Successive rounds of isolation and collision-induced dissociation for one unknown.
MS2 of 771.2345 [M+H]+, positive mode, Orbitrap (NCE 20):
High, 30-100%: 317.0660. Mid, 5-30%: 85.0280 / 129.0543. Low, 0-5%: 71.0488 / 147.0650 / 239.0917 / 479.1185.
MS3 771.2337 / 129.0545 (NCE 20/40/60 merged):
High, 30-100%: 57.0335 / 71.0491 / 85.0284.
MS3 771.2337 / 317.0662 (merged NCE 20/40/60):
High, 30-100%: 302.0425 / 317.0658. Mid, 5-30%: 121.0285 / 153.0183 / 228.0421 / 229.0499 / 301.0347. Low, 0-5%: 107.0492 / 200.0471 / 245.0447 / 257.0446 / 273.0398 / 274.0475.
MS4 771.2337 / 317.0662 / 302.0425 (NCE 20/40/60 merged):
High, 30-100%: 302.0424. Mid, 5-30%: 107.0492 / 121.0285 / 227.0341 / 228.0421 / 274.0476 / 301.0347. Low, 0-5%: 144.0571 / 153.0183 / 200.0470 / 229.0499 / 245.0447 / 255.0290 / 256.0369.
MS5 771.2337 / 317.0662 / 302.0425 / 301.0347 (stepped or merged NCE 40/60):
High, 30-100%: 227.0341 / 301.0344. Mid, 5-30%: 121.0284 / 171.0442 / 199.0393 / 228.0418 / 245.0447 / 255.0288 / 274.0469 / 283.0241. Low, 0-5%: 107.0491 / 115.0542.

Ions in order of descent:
C34H43O20+, minus C28H34O17 gives C6H9O3+
C34H43O20+, minus C18H30O13 gives C16H13O7+, minus CH3 gives C15H10O7+, minus H gives C15H9O7+
1. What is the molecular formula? C34H42O20
2. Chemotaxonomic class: Phenylpropanoids and polyketides > Flavonoids > Flavonoid glycosides
3. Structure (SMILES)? OC1C(O)C(C)OC(OC2C(Oc3c(-c4ccc(O)cc4)oc4cc(O)c(OC)c(O)c4c3=O)OC(COC3OC(C)C(O)C(O)C3O)C(O)C2O)C1O
